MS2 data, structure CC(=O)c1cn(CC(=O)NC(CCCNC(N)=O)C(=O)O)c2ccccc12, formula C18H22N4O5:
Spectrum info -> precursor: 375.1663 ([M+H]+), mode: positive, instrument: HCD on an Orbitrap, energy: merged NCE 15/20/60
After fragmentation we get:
• 43.0177:2 = C2H3O+
• 70.0649:10 = C4H8N+
• 113.0709:5 = C5H9N2O+
• 127.0865:4 = C6H11N2O+
• 130.0648:100 = C9H8N+
• 172.0756:10 = C11H10NO+
• 200.0707:7 = C12H10NO2+
• 270.1237:5 = C15H16N3O2+
• 272.1394:12 = C15H18N3O2+
• 298.1189:2 = C16H16N3O3+
• 315.1453:5 = C16H19N4O3+
• 316.1295:39 = C16H18N3O4+
• 332.1608:3 = C17H22N3O4+
• 333.1560:14 = C16H21N4O4+
• 358.1396:13 = C18H20N3O5+
• 375.1664:4 = C18H23N4O5+
